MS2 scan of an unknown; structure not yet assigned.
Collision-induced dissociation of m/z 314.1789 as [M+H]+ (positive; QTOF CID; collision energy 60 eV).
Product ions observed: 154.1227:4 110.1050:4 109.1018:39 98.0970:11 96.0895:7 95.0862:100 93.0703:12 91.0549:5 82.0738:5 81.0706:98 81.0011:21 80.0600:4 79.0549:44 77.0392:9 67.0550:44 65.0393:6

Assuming [M+H]+, subtracting the adduct gives 314.1789 - 1.0073 = 313.1716 Da for the neutral.
formula_candidates=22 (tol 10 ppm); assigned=C16H27NO3S; error=+1.5 ppm; rdbe=4
Consistent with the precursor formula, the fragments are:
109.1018 C8H13+, loss of C8H15NO3S
95.0862 C7H11+, loss of C9H17NO3S
81.0706 C6H9+, loss of C10H19NO3S
79.0549 C6H7+, loss of C10H21NO3S
67.0550 C5H7+, loss of C11H21NO3S
Verdict: CS(=O)(=O)C1CCCC(NC(=O)CC2CC3CCC2C3)C1 (formula C16H27NO3S).
